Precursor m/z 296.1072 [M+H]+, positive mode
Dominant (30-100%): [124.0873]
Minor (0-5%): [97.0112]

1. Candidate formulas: C21H13NO (+0.7 ppm), C11H11F2N7O (+2.1 ppm), C13H17N3O3S (+2.9 ppm), C6H17F3N5O3P (-7.4 ppm); 34 CHNOPSFCl formulas within 10 ppm
2. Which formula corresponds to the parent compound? C13H17N3O3S
3. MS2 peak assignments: 124.0873 C6H10N3+
4. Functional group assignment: sulfone, methoxy, benzene ring
5. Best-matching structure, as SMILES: n1nc(CS(=O)(=O)c2ccccc2OC)n(C)c1CC
6. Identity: 3-ethyl-5-[(2-methoxybenzenesulfonyl)methyl]-4-methyl-4H-1,2,4-triazole
7. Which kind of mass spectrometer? Bruker timsTOF Pro 2
8. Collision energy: 60 eV
9. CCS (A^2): 163.9
